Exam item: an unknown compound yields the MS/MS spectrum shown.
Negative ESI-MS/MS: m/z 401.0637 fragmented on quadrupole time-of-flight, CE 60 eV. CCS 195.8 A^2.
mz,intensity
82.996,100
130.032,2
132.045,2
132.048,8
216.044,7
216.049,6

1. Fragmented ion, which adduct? [M+HCOO]-
2. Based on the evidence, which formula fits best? C18H16N2O2S2
3. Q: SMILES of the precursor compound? O=C(NCc1cccs1)c1cccc(C(=O)NCc2cccs2)c1
